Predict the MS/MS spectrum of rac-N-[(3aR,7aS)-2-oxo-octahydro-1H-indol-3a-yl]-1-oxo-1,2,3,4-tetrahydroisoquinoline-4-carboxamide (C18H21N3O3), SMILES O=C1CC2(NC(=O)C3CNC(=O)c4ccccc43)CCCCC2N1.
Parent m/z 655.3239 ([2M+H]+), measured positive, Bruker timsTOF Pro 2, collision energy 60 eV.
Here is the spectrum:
ion 138.092: 999; ion 162.055: 121; ion 191.083: 83; ion 328.165: 22
Ion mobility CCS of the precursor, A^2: 241.7
